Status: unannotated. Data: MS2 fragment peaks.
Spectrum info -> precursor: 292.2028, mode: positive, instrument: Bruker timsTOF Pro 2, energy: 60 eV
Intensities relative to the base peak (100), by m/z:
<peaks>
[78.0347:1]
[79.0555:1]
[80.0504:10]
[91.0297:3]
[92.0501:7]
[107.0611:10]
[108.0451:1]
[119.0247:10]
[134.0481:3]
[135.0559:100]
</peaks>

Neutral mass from [M+H]+: 292.2028 - 1.0073 = 291.1955 Da.
10 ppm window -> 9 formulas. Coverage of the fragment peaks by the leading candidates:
C9H25N9S +0.6 ppm, 7%
C16H25N3O2 +2.9 ppm, 99%
C11H26ClN7 +5.8 ppm, 78%
C9H22FN9O +8.2 ppm, 10%
C11H23F2N7 -9.5 ppm, 7%
Assigned: C16H25N3O2; ppm error +2.9; rings + double bonds 6.
Interpreting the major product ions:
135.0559 C7H7N2O+, loss of C9H19NO
134.0481 C7H6N2O+, loss of C9H20NO
119.0247 C6H3N2O+, loss of C10H23NO
107.0611 C6H7N2+, loss of C10H19NO2
92.0501 C6H6N+, loss of C10H20N2O2
80.0504 C5H6N+, loss of C11H20N2O2
Which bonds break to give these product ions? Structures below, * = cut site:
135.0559 *C(=O)Nc1cncc(C)c1
134.0481 *C(=O)Nc1cncc(C)c1
119.0247 *C(=O)Nc1cncc(*)c1
107.0611 *Nc1cncc(C)c1
Assigned: 1-(5-methylpyridin-3-yl)-3-[(oxan-2-yl)methyl]-3-propylurea / C16H25N3O2 / CCCN(CC1CCCCO1)C(=O)Nc1cncc(C)c1
Caveat: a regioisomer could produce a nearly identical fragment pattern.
